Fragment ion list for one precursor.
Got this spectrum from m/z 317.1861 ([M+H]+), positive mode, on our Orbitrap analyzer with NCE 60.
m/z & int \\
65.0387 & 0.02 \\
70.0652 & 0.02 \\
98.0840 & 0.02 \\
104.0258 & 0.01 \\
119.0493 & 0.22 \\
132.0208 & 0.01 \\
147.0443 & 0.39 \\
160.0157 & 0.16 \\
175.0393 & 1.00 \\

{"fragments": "175.0393 C10H7O3+, 160.0157 C9H4O3+, 147.0443 C9H7O2+, 119.0493 C8H7O+", "formula": "C18H24N2O3", "groups": "amide, methoxy, tertiary amine, benzene ring, piperazine, furan", "smiles": "COc1ccc2occ(C(=O)N3CCN(C)CC3C(C)C)c2c1"}
